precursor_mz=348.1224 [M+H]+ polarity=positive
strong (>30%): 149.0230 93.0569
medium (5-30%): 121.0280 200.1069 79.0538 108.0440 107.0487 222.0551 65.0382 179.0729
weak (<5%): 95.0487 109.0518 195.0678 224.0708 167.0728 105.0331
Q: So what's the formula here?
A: C21H17NO4
Q: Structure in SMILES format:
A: Cc1ccc(Oc2ccc(NC(=O)c3ccccc3C(=O)O)cc2)cc1
Q: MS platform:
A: Orbitrap ID-X
Q: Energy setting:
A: NCE 60%
